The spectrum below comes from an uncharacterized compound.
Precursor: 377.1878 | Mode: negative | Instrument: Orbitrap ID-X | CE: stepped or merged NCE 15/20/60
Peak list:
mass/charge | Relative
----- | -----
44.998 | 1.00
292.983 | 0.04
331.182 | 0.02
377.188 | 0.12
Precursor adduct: [M+HCOO]-. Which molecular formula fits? C19H25FN2O2. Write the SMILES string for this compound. O=C(NC1CCc2c(F)cccc21)NC1CCCC12CCOCC2.
